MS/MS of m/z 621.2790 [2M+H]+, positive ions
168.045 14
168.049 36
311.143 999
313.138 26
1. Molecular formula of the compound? C15H22N2O3S
2. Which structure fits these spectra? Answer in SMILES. CC(CN(C(=O)c1cnc(C(C)(C)C)s1)C1CC1)C(=O)O
3. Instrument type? Bruker timsTOF Pro 2
4. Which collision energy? 20/40/60 eV combined
5. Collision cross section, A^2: 233.8
